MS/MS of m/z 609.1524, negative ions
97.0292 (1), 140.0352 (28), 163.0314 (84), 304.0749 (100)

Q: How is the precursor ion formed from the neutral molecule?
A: [2M-H]-
Q: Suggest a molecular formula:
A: C14H12FN3O4
Q: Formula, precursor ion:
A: C28H23F2N6O8-
Q: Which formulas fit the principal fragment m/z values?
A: 163.0314 C8H4FN2O-; 140.0352 C6H6NO3-
Q: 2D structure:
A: O=C(NC1CC(C(=O)O)C1)c1noc(-c2cccc(F)c2)n1
Q: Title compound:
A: (1r,3r)-3-[5-(3-fluorophenyl)-1,2,4-oxadiazole-3-amido]cyclobutane-1-carboxylic acid
Q: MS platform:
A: Bruker timsTOF Pro 2
Q: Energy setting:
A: 40 eV
Q: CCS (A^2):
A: 246.1
